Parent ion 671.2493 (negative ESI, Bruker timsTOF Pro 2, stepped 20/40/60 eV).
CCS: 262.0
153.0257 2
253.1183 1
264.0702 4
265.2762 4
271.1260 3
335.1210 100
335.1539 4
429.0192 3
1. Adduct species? [2M-H]-
2. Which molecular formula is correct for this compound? C17H18F2N2O3
3. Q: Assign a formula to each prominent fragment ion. 335.1210 C17H17F2N2O3-
4. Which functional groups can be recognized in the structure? carboxylic acid, aniline nitrogen, nitrile, benzene ring, piperidine, aryl fluoride
5. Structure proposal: N#Cc1cc(F)c(N2CCC(C3CCC(C(=O)O)O3)CC2)c(F)c1
